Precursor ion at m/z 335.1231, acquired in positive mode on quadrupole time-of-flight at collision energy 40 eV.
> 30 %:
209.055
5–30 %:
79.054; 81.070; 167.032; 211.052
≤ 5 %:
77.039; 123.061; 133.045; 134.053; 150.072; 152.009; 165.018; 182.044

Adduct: [M+H]+
Neutral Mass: 334.1151
Formula: C17H19FN2O2S
Rdbe: 9
Smiles: Cc1sc(NC(=O)C2CCC(O)CC2)nc1-c1ccc(F)cc1
